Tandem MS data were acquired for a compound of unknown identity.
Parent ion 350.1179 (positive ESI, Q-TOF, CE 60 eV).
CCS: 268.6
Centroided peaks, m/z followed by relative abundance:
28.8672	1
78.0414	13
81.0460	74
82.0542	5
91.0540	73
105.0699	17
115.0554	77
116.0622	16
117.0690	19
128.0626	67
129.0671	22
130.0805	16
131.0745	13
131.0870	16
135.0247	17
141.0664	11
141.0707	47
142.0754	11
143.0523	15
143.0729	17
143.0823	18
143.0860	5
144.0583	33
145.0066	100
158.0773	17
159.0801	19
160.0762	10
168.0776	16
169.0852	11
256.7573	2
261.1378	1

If [M+H]+ is correct, the neutral compound is 350.1179 - 1.0073 = 349.1106 Da.
Formula: C16H19N3O4S, +2.9 ppm, RDBE 9 (one of 88 candidates at 10 ppm).
Assign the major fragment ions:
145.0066 C4H5N2O2S+, loss of C12H15NO2
144.0583 C5H10N3S+, loss of C11H10O4
141.0707 C11H9+, loss of C5H11N3O4S
128.0626 C10H8+, loss of C6H12N3O4S
115.0554 C9H7+, loss of C7H13N3O4S
91.0540 C7H7+, loss of C9H13N3O4S; benzyl/tropylium
81.0460 C4H5N2+, loss of C12H15NO4S
Portions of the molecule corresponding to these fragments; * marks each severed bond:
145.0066 *S(=O)(=O)c1cnn(C)c1
115.0554 *CC(*)c1cccc(C)c1
91.0540 *c1cccc(C)c1
81.0460 *c1cnn(C)c1
What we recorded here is rac-(3R,4S)-1-[(1-methyl-1H-pyrazol-4-yl)sulfonyl]-4-(3-methylphenyl)pyrrolidine-3-carboxylic acid, with formula C16H19N3O4S and SMILES N1(S(=O)(=O)c2cnn(C)c2)CC(C(=O)O)C(c2cccc(C)c2)C1.
Similar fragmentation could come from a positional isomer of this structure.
